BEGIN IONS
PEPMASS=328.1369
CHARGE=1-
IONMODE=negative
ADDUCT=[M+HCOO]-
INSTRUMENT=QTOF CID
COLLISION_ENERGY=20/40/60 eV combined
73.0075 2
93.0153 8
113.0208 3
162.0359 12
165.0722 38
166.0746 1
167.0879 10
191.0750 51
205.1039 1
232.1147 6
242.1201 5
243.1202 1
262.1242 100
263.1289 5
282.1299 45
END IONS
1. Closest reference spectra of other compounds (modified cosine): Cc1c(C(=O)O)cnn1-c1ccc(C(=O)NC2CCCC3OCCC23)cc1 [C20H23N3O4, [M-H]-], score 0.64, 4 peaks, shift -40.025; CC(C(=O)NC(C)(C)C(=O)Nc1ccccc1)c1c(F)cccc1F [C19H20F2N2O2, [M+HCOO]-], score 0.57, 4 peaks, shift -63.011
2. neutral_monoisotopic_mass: 283.1384
3. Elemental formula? C15H19F2NO2
4. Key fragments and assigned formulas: 282.1299 C15H18F2NO2-; 262.1242 C15H17FNO2-; 232.1147 C14H15FNO-; 191.0750 C11H10FNO-; 162.0359 C9H5FNO-; 113.0208 C6H3F2-
5. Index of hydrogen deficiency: 6
6. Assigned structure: CCCC(NC(=O)C1CCOC1)c1ccc(F)cc1F
